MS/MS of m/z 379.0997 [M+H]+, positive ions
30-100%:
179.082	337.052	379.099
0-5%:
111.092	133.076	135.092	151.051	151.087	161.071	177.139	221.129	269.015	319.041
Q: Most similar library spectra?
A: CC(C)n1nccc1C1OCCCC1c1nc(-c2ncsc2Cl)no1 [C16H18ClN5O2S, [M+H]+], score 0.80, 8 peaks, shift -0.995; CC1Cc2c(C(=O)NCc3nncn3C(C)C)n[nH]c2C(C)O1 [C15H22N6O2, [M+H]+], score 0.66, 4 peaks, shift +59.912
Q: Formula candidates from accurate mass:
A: C17H19ClN4O2S (+1.8 ppm), C13H17F6N2O2P (-2.0 ppm), C17H13F3N4O3 (-4.1 ppm); 158 CHNOPSFCl formulas within 10 ppm
Q: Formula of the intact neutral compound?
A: C17H19ClN4O2S
Q: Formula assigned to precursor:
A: C17H20ClN4O2S+
Q: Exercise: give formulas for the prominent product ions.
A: 337.052 C14H14ClN4O2S+, 319.041 C14H12ClN4OS+, 135.092 C8H11N2+, 133.076 C8H9N2+
Q: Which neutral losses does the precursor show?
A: C3H6 (propene) to 337.052
Q: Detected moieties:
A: thiophene; pyrazole; aryl chloride
Q: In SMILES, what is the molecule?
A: CC(C)n1nccc1C1OCCCC1c1nc(-c2ccsc2Cl)no1
Q: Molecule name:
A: 3-(2-chlorothiophen-3-yl)-5-[(2R,3R)-2-[1-(propan-2-yl)-1H-pyrazol-5-yl]oxan-3-yl]-1,2,4-oxadiazole
Q: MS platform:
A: Bruker timsTOF Pro 2
Q: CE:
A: 20 eV
Q: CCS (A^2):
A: 184.8
